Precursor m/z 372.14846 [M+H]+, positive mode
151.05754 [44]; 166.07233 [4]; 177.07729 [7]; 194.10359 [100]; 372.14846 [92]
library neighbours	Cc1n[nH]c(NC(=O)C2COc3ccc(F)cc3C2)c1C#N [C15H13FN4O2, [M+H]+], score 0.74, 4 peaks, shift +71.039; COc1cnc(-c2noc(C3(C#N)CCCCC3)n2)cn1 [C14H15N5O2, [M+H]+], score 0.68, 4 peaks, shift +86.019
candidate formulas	C16H23FN3O4P (+0.4 ppm), C15H25ClF3N3S (+0.5 ppm), C18H21N5O2S (-1.1 ppm), C20H22ClN3O2 (+3.0 ppm), C11H23F5N3O3P (+3.9 ppm); 39 CHNOPSFCl formulas within 5 ppm
formula	C18H21N5O2S
fragments	194.10359 C8H12N5O+; 177.07729 C8H9N4O+; 166.07233 C6H8N5O+; 151.05754 C9H11S+
groups	amide; thiophene
smiles	CCOc1nccn2c(CNC(=O)C3(c4cccs4)CCCC3)nnc12
instrument	Orbitrap ID-X
collision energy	20% (normalized)
